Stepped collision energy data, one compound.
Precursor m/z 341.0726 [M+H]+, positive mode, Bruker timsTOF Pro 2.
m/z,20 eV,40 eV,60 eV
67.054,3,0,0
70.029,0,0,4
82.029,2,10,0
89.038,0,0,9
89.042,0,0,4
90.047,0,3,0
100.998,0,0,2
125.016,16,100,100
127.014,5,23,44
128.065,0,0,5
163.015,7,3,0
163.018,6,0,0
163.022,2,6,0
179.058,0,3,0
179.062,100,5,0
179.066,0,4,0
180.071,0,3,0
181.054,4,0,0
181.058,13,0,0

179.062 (C11H12Cl+) dominates at low energy and 125.016 (C7H6Cl+) at high energy.
Write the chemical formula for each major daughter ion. 179.062 C11H12Cl+, 125.016 C7H6Cl+, 82.029 C4H4NO+. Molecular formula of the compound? C15H17ClN2O3S. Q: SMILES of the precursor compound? O=S(=O)(Cc1ccon1)NC(c1ccc(Cl)cc1)C1CCC1.
